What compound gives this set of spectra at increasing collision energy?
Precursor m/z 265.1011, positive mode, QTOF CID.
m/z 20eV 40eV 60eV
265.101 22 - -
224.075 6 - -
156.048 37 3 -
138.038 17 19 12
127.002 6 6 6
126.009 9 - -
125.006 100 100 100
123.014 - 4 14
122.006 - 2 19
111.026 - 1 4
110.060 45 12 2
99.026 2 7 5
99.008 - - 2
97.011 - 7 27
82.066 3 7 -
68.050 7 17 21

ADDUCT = [M+H]+
FRAGMENTS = 156.048 C7H10NOS+, 138.038 C7H8NS+, 125.006 C6H5OS+, 123.014 C6H5NS+, 122.006 C6H4NS+, 110.060 C6H8NO+, 97.011 C5H5S+, 68.050 C4H6N+
FORMULA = C13H16N2O2S
SMILES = Cc1ccc(C(=O)N(C)Cc2c(C)noc2C)s1
NAME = N-[(3,5-dimethyl-1,2-oxazol-4-yl)methyl]-N,5-dimethylthiophene-2-carboxamide
